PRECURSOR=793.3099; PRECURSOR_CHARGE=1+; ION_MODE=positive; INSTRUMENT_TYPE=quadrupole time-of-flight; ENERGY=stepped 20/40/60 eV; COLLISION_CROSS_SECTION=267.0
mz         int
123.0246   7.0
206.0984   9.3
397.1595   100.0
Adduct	[2M+H]+
Formula	C19H25FN2O4S
Precursor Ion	C38H51F2N4O8S2+
Fragments	397.1595 C19H26FN2O4S+; 123.0246 C7H4FO+
Smiles	O=C(CS(=O)(=O)C1CCCC1)NC1CCN(C(=O)c2ccccc2F)CC1
